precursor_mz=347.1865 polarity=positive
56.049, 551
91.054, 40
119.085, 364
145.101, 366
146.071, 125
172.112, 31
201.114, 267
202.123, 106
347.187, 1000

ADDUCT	[M+H]+
NEUTRAL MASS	346.1794
FORMULA	C21H22N4O
DIAGNOSTIC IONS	91.054 = benzyl/tropylium
RDBE	13
GROUPS	amide; benzene ring
SMILES	CCC(C(=O)N1CC(n2cc(-c3ccccc3)nn2)C1)c1ccccc1
INSTRUMENT	Orbitrap ID-X
COLLISION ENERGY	NCE 20%
